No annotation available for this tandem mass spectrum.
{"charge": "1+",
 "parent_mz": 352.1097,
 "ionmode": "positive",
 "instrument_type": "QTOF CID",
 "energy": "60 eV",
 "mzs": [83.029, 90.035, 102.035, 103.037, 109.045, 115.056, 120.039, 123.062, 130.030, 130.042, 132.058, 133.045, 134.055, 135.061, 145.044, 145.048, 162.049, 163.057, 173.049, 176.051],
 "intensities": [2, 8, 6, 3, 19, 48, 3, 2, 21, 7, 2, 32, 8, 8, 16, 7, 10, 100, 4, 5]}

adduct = [M+H]+
formula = C19H14FN3O3
smiles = c1(C)c(CNC(=O)c2n[nH]c(=O)c3ccccc23)oc2ccc(F)cc12
